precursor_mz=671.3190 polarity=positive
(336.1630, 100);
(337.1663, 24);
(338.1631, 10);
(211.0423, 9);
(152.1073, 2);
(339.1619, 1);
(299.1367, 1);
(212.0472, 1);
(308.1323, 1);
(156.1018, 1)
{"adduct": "[2M+H]+", "formula": "C18H25NO3S", "fragments": "336.1630 C18H26NO3S+; 211.0423 C10H11O3S+", "rdbe": "7", "smiles": "Cc1cc(S(C)(=O)=O)cc(C(=O)N2CCC3(CCC3)CC2)c1C", "instrument": "Bruker timsTOF Pro 2", "collision_energy": "60 eV", "ccs": "250.9"}
